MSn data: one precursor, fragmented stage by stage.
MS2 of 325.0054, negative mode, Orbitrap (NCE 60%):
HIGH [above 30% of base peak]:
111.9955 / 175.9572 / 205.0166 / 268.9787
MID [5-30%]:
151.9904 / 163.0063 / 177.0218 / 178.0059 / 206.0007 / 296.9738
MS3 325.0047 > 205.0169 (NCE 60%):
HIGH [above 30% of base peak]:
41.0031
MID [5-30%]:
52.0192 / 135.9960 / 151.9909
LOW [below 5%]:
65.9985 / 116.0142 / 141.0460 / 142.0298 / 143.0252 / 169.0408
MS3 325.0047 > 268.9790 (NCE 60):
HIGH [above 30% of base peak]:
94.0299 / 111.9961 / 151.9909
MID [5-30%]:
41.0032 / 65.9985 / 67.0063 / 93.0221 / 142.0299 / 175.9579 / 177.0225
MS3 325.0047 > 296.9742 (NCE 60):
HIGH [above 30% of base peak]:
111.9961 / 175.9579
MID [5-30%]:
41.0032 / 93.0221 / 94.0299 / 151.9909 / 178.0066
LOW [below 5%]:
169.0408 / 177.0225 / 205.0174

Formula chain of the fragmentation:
C13H10ClN2O4S- -(C3H4O)-> C10H6ClN2O3S-
C13H10ClN2O4S- -(C2H4)-> C11H6ClN2O4S-
Q: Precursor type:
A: [M-H]-
Q: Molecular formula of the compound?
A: C13H11ClN2O4S
Q: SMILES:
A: O=S(=O)(Nc1ccc2c(c1)OCCO2)c1ccc(Cl)nc1
